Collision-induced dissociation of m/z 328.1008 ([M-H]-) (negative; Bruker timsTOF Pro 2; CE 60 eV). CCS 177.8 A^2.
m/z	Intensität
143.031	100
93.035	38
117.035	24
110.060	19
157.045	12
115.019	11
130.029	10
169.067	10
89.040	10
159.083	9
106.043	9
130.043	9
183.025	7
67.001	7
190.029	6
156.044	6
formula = C15H17F2NO5
smiles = O=C(O)CC(=O)NC1(c2ccc(OC(F)F)cc2)CCOCC1
